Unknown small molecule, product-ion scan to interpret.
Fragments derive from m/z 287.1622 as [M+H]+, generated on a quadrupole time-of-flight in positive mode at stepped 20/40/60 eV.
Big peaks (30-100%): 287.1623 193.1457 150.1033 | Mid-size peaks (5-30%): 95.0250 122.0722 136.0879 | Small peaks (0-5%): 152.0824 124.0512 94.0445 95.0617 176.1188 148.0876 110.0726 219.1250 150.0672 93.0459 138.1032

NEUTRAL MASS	286.1542
PRECURSOR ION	C14H19N6O+
FRAGMENTS	193.1457 C10H17N4+; 150.1033 C8H12N3+; 95.0250 C4H3N2O+
FORMULA	C14H18N6O
RDBE	9
GROUPS	amide, aniline nitrogen, imidazole
SMILES	Cc1ccc(N2CCCN(C(=O)c3cnc[nH]3)CC2)nn1
NAME	1-(1H-imidazole-5-carbonyl)-4-(6-methylpyridazin-3-yl)-1,4-diazepane
